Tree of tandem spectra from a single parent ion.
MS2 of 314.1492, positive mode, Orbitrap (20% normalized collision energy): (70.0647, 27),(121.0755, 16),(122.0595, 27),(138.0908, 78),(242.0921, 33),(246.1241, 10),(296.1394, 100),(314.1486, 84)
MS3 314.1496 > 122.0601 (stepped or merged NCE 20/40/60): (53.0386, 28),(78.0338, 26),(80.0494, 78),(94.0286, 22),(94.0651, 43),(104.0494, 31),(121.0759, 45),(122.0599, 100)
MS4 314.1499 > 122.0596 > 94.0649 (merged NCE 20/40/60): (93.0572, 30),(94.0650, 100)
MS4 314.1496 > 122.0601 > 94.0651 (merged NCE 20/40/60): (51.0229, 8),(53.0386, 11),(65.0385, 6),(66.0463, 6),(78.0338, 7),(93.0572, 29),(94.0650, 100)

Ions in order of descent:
C17H20N3O3+ -(C10H12N2O2)-> C7H8NO+ -(CO)-> C6H8N+
C17H20N3O3+ -(C10H12N2O2)-> C7H8NO+ -(CO)-> C6H8N+
What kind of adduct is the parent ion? [M+H]+. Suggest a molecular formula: C17H19N3O3. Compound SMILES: O=C(NCC(O)c1ccccn1)c1ccnc(OCC2CC2)c1.
